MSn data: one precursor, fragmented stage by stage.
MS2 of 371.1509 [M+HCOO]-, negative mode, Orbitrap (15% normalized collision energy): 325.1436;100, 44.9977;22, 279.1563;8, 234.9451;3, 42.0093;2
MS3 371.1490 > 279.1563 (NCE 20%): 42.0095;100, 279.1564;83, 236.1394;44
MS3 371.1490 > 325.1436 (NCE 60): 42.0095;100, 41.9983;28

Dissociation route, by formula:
C14H23N6O4S- -(C2H4O2S)-> C12H19N6O2-
C14H23N6O4S- -(CH2O2)-> C13H21N6O2S-
Q: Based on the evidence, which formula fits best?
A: C13H22N6O2S
Q: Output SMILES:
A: [N-]=[N+]=NCCCNC(=O)CCCCC1SCC2NC(=O)NC21
Q: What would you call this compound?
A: N-(3-Azidopropyl)biotinamide
